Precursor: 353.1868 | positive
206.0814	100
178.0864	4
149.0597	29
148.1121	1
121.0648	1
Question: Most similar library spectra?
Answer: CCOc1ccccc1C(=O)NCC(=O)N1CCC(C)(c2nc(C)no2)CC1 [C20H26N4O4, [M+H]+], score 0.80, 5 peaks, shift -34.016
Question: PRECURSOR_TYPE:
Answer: [M+H]+
Question: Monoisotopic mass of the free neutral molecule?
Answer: 352.1787
Question: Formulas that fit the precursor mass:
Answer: C16H27F3N2OS (-0.3 ppm), C21H24N2O3 (+2.4 ppm), C9H24F4N8S (+4.1 ppm), C17H28F3O2P (+4.6 ppm); 25 CHNOPSFCl formulas within 5 ppm
Question: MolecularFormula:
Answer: C21H24N2O3
Question: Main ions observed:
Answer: 206.0814 C11H12NO3+, 178.0864 C10H12NO2+, 149.0597 C9H9O2+
Question: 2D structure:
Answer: CCOc1ccccc1C(=O)NCC(=O)NC1CC(c2ccccc2)C1
Question: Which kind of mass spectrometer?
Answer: Orbitrap ID-X
Question: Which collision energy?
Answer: NCE 15
